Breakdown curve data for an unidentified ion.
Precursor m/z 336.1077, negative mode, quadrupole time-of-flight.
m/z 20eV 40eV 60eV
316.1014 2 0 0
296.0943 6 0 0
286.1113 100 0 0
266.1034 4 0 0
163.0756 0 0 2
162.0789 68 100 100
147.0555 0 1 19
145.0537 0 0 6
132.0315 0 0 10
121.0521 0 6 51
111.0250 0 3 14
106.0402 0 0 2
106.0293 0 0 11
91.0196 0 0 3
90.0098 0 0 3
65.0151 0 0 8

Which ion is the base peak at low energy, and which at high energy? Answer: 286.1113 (C14H13FN5O-) and 162.0789 (C7H8N5-), respectively.
Ion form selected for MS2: [M-H]-
For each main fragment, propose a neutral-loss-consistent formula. 286.1113 C14H13FN5O-, 162.0789 C7H8N5-, 111.0250 C6H4FO-
Give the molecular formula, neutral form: C15H14F3N5O
Give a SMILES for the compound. Cc1nc(NCc2c(F)cccc2OC(F)F)c2cnn(C)c2n1
